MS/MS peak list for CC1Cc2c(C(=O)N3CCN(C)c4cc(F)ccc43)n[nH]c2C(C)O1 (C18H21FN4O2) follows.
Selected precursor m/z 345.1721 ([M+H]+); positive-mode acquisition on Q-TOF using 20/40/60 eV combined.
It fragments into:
ABUNDANT (> 30 %): m/z 179.0824, 135.0559
LESS ABUNDANT (5–30 %): m/z 345.1728, 166.0904, 167.0978, 67.0180, 165.0827
LOW ABUNDANCE (≤ 5 %): m/z 151.0670, 77.0387, 152.0740
CCS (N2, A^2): 175.3
